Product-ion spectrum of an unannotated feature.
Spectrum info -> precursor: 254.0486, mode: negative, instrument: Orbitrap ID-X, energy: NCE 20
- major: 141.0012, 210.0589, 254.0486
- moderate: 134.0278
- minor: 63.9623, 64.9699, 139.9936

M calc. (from [M-H]-): 254.0486 + 1.0073 = 255.0559 Da
Note: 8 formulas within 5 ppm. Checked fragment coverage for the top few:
C6H14ClN5O2S +0.8 ppm, 53%
C11H13NO4S -2.6 ppm, 100%
C9H7F2N5O2 -3.5 ppm, 52%
Taking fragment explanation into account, C11H13NO4S ranks highest (-2.6 ppm; RDBE 6).
Fragments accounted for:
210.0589 C10H12NO2S-, loss of carbon dioxide (CO2)
141.0012 C6H5O2S-, loss of C5H7NO2
134.0278 C4H8NO2S-, loss of C7H4O2
64.9699 HO2S-, loss of C11H11NO2
What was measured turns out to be O=C(O)c1ccc(S(=O)(=O)N2CCCC2)cc1, i.e. C11H13NO4S.
